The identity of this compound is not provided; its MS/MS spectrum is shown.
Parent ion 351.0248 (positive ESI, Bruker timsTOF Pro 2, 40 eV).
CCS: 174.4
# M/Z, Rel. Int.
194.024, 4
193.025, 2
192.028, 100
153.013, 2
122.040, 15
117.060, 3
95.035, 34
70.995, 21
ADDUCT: [M+Na]+
FORMULA: C13H13FN2O3S2
SMILES: CC(C(N)=O)S(=O)(=O)Cc1csc(-c2ccc(F)cc2)n1
